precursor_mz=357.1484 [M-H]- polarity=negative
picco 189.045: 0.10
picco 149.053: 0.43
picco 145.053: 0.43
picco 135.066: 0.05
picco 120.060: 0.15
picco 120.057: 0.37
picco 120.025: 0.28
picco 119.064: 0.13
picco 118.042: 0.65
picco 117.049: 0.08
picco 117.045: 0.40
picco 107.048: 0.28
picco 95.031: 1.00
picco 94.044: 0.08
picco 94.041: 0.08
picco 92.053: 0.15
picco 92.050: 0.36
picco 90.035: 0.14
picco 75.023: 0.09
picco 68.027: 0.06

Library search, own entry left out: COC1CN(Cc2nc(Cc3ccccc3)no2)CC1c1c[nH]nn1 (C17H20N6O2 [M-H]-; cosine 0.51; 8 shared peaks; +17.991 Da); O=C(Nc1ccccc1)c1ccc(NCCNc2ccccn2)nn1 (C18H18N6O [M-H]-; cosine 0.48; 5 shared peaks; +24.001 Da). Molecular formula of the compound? C17H19FN6O2. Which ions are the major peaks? 149.053 C8H6FN2-; 120.057 C6H6N3-; 95.031 C6H4F-; 92.050 C6H6N-; 75.023 C6H3-. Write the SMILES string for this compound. COC1CN(Cc2nc(Cc3cccc(F)c3)no2)CC1c1c[nH]nn1. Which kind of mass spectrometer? Bruker timsTOF Pro 2. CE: 60 eV. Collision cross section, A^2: 183.2.
